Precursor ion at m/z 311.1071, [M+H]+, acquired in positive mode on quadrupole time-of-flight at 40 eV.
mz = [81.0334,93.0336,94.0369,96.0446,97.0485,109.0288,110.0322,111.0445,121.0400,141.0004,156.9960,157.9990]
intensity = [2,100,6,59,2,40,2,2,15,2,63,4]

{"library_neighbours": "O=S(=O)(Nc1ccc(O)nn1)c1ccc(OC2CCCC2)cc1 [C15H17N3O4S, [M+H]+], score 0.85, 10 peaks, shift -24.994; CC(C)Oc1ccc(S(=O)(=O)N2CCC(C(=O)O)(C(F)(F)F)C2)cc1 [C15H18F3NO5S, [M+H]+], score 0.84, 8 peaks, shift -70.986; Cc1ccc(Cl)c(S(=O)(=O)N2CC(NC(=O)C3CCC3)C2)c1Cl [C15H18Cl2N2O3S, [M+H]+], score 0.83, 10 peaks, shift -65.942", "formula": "C14H18N2O4S", "rdbe": "7", "groups": "sulfonamide; benzene ring", "smiles": "Cc1cnc(CNS(=O)(=O)c2ccc(OC(C)C)cc2)o1"}
